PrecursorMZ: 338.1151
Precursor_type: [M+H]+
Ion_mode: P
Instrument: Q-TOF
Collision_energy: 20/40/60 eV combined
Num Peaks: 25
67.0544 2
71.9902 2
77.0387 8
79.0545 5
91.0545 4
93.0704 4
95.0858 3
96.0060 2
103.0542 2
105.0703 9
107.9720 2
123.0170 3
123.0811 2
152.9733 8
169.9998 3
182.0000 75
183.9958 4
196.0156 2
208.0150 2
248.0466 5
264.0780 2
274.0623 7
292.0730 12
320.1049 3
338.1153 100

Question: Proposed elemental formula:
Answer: C13H18F3N3O2S
Question: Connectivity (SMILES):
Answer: CCOC1CC(O)C12CCN(c1nnc(C(F)(F)F)s1)CC2
